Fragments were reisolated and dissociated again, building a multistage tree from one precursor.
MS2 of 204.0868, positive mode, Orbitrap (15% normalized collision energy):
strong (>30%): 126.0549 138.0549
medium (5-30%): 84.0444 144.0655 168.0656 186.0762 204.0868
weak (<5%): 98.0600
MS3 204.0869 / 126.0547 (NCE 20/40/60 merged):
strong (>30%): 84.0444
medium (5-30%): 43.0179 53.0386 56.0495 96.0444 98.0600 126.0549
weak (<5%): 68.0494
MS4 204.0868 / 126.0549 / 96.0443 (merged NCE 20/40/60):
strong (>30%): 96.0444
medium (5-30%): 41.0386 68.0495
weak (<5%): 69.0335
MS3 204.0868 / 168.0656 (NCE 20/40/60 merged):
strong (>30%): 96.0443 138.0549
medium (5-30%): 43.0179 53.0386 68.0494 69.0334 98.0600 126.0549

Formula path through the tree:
C8H14NO5+, minus C2H6O3 gives C6H8NO2+, minus CH2O gives C5H6NO+
C8H14NO5+, minus H4O2 gives C8H10NO3+
adduct	[M+H-H2O]+
formula	C8H15NO6
class	Organic oxygen compounds > Organooxygen compounds > Carbohydrates and carbohydrate conjugates
np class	Carbohydrates; Aminosugars and aminoglycosides; Aminosugars
smiles	CC(=O)NC1C(O)OC(CO)C(O)C1O
reported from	Homo sapiens, Escherichia coli and others
